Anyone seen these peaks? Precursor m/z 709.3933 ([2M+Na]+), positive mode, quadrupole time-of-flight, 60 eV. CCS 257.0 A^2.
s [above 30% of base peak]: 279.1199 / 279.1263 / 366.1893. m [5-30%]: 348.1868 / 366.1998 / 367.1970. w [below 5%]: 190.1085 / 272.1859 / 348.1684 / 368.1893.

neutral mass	343.2008
formula	C18H25N5O2
precursor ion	C36H50N10NaO4+
fragments	366.1893 C18H25N5NaO2+
smiles	CN(C)C(=O)CC1(O)CCCN(Cc2c[nH]nc2-c2cccnc2)C1
name	2-(3-hydroxy-1-{[3-(pyridin-3-yl)-1H-pyrazol-4-yl]methyl}piperidin-3-yl)-N,N-dimethylacetamide
